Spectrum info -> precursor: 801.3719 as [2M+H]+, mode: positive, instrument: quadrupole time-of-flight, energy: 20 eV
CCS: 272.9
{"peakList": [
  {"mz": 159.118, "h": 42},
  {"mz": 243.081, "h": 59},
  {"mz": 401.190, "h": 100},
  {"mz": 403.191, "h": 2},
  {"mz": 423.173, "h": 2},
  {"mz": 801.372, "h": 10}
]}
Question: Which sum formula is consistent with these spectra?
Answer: C22H28N2O3S
Question: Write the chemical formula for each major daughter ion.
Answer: 159.118 C12H15+
Question: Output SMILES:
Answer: Cc1ccc(S(C)(=O)=O)cc1NCC(=O)NC(C)c1ccc2c(c1)CCCC2
Question: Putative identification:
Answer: 2-[(5-methanesulfonyl-2-methylphenyl)amino]-N-[1-(5,6,7,8-tetrahydronaphthalen-2-yl)ethyl]acetamide
